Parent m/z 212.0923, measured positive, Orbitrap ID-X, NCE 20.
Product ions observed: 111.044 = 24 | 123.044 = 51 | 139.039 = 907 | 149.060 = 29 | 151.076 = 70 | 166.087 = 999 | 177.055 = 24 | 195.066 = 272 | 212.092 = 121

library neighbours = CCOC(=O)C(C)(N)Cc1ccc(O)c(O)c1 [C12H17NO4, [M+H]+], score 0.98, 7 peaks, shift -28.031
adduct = [M+H]+
formula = C10H13NO4
groups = carboxylic acid; phenol; primary amine; benzene ring
name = methyldopa
smiles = CC(N)(Cc1ccc(O)c(O)c1)C(=O)O
